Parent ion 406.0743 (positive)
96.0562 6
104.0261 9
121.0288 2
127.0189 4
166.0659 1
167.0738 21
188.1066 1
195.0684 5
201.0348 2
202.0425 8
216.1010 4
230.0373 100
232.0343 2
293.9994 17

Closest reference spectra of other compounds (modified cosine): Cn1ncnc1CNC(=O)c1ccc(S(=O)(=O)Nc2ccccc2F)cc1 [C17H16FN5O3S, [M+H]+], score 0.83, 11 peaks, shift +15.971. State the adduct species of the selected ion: [M+H]+. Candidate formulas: C12H11ClF3N9O2 (-1.5 ppm), C17H16ClN5O3S (+1.9 ppm), C12H16N5O9P (-3.8 ppm); 209 CHNOPSFCl formulas within 10 ppm. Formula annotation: C17H16ClN5O3S. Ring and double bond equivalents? 12. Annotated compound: 4-[(2-chlorophenyl)sulfamoyl]-N-[(1-methyl-1H-1,2,4-triazol-5-yl)methyl]benzamide. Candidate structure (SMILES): Cn1ncnc1CNC(=O)c1ccc(S(=O)(=O)Nc2ccccc2Cl)cc1. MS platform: Bruker timsTOF Pro 2. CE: 40 eV. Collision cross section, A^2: 199.3.
